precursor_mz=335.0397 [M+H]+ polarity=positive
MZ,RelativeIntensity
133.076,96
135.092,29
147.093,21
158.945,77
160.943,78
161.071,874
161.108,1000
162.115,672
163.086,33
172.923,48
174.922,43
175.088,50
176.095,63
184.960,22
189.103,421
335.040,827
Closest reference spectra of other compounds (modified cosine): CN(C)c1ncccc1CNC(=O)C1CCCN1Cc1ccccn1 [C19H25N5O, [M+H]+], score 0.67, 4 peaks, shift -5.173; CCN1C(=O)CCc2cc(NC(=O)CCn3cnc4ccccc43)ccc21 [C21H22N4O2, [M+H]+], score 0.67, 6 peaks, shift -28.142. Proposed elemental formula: C15H15BrN2O2. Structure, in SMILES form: CN1CCCN(C(=O)c2occc2Br)c2ccccc21. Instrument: Bruker timsTOF Pro 2. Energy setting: 20 eV. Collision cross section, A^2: 161.6.
